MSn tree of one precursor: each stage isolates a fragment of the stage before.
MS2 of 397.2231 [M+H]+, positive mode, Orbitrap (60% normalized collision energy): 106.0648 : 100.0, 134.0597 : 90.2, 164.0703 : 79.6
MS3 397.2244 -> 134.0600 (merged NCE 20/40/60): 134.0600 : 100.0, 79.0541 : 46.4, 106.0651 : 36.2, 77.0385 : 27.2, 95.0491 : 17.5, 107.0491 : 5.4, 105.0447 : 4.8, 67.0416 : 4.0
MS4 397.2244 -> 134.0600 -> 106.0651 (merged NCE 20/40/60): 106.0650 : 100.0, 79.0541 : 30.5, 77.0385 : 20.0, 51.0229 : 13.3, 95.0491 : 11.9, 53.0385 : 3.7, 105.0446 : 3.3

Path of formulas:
C22H29N4O3+ -(C14H21N3O2)-> C8H8NO+ -(CO)-> C7H8N+
1. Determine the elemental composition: C22H28N4O3
2. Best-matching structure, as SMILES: N1(C)CCN(C(CNC(=O)Nc2ccc(C)cc2)c2ccc3c(c2)OCO3)CC1
